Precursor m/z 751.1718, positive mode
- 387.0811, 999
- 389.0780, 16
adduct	[2M+Na]+
neutral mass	364.0915
formula	C17H20N2O3S2
instrument	Bruker timsTOF Pro 2
collision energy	40 eV
ccs	273.2
